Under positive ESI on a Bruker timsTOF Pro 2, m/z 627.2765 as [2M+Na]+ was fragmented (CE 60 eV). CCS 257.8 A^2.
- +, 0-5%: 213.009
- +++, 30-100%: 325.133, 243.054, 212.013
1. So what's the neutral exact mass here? 302.1431
2. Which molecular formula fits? C17H19FN2O2
3. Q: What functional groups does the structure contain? amide, benzene ring, pyridine, aryl fluoride
4. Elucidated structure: CN(C(=O)c1cc2cc(F)ccc2nc1O)C1(C)CCCC1
5. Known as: 6-fluoro-2-hydroxy-N-methyl-N-(1-methylcyclopentyl)quinoline-3-carboxamide
